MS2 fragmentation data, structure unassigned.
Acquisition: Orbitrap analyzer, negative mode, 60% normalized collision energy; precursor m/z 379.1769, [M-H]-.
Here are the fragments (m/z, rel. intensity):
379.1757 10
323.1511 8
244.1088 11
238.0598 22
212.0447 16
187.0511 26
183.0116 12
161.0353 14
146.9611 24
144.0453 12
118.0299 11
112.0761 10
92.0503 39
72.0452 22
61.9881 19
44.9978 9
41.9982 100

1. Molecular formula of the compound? C21H24N4O3
2. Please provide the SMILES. CCC(=O)N1CCCN(C(=O)c2cccc(NC(=O)c3cccnc3)c2)CC1
